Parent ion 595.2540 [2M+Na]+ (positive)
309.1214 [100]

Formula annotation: C16H18N2O3. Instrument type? Bruker timsTOF Pro 2. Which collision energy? 20 eV. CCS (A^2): 231.2.
